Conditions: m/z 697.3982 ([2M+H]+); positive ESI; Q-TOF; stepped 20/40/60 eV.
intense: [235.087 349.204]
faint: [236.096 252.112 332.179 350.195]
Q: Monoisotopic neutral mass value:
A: 348.1950
Q: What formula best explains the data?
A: C21H24N4O
Q: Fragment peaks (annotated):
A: 349.204 C21H25N4O+, 235.087 C15H11N2O+
Q: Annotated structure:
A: Cc1nc2cc(C(=O)N3CCCC(N)C3C)ccc2n1-c1ccccc1
Q: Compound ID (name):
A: rac-(2R,3R)-2-methyl-1-(2-methyl-1-phenyl-1H-1,3-benzodiazole-5-carbonyl)piperidin-3-amine
